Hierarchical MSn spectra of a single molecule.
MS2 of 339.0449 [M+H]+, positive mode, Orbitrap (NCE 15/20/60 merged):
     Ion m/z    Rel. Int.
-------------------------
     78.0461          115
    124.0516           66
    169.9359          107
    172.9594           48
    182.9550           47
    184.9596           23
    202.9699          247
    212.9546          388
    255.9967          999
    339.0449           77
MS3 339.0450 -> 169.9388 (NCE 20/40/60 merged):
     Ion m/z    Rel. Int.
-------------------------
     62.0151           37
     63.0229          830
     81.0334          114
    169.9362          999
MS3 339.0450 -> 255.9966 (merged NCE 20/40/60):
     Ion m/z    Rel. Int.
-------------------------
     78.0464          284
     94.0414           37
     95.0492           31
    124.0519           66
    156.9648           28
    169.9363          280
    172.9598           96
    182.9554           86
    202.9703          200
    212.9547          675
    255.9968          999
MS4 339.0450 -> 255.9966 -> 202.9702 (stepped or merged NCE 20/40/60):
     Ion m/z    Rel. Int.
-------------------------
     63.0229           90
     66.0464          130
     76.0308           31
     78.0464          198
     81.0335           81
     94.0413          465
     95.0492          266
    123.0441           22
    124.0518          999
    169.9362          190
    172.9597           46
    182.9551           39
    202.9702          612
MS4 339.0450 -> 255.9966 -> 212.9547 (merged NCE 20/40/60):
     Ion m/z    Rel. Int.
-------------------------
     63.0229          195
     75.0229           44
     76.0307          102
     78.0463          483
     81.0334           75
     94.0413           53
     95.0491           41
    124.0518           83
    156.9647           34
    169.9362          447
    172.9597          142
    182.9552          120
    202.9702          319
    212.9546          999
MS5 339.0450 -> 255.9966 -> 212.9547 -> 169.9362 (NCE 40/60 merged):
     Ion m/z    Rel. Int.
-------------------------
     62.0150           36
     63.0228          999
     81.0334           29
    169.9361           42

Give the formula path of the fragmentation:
C13H16BrN4O2+ -(C3H5N3)-> C10H11BrNO2+ -(C3H3N)-> C7H8BrO2+
C13H16BrN4O2+ -(C3H5N3)-> C10H11BrNO2+ -(C2H5N)-> C8H6BrO2+ -(C2H3O)-> C6H3BrO+
FORMULA	C13H15BrN4O2
SMILES	COc1cc(Br)cc(C(=O)NCCn2cnnc2C)c1
